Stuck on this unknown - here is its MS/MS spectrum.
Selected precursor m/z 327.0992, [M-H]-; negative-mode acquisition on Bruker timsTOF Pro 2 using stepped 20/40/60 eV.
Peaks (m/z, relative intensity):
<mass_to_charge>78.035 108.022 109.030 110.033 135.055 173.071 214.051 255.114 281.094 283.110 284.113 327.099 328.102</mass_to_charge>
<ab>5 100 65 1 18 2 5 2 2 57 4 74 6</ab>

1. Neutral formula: C17H16N2O5
2. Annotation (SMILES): CN(CC1COc2ccccc2O1)C(=O)c1ccc(C(=O)O)nc1
3. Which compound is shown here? 5-{[(2,3-dihydro-1,4-benzodioxin-2-yl)methyl](methyl)carbamoyl}pyridine-2-carboxylic acid
